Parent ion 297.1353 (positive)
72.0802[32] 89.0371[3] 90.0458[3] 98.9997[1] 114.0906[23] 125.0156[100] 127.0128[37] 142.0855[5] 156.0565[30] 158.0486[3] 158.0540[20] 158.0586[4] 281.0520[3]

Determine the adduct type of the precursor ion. [M+H]+. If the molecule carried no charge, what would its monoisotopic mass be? 296.1292. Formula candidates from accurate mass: C15H21ClN2O2 (-3.8 ppm), C11H22FN2O4P (-7.1 ppm), C13H26ClO3P (-9.4 ppm); 29 CHNOPSFCl formulas within 10 ppm. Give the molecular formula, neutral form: C15H21ClN2O2. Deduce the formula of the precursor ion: C15H22ClN2O2+. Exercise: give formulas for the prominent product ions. 156.0565 C8H11ClN+; 142.0855 C7H12NO2+; 125.0156 C7H6Cl+; 114.0906 C6H12NO+; 72.0802 C4H10N+. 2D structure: CC(=O)NC(C(=O)N(C)Cc1cccc(Cl)c1)C(C)C. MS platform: Bruker timsTOF Pro 2. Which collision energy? 20/40/60 eV combined.
